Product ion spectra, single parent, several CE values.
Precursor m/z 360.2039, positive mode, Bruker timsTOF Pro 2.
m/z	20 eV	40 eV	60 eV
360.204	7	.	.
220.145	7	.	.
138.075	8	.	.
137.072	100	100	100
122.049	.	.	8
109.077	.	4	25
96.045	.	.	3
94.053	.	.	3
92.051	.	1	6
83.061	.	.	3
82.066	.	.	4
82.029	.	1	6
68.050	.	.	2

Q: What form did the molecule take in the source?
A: [M+H]+
Q: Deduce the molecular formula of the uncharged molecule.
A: C18H25N5O3
Q: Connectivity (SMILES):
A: CCc1nn(C)cc1C(=O)N1CCCCC1c1nnc(C2CCCO2)o1
